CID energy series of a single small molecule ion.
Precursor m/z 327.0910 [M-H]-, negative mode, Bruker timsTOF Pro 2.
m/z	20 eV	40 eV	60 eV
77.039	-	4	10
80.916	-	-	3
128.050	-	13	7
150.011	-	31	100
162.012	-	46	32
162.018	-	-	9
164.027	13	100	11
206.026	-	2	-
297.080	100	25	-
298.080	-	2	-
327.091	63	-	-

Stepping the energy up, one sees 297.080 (C17H14ClN2O-) lose its lead to 150.011 (C8H5ClN-).
Q: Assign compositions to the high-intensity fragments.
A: 297.080 C17H14ClN2O-; 164.027 C9H7ClN-; 162.012 C9H5ClN-; 150.011 C8H5ClN-; 128.050 C9H6N-
Q: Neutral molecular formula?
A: C18H17ClN2O2
Q: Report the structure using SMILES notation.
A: O=C(Cc1c[nH]c2ccc(Cl)cc12)NC(CO)c1ccccc1
Q: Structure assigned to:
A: 2-(5-chloro-1H-indol-3-yl)-N-(2-hydroxy-1-phenylethyl)acetamide
